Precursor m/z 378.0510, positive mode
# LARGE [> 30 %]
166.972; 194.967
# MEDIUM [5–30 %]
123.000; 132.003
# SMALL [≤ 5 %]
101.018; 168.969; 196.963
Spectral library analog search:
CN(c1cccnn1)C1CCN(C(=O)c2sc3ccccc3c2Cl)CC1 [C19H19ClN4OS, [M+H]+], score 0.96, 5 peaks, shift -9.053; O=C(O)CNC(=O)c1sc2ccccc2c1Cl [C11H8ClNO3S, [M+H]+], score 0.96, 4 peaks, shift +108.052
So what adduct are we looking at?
[M+H]+
Monoisotopic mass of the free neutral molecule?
377.0423
Formulas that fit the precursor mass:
C10H13ClF4N5O2P (+1.5 ppm), C17H16ClN3OS2 (+3.7 ppm), C12H13F5NO5P (-3.8 ppm), C16H18Cl2FNO2S (+4.7 ppm); 166 CHNOPSFCl formulas within 10 ppm
What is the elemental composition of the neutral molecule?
C17H16ClN3OS2
Can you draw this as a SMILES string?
O=C(c1sc2ccccc2c1Cl)N1CCC(Nc2nccs2)CC1
Instrument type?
Bruker timsTOF Pro 2
Energy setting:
60 eV
CCS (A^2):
182.2
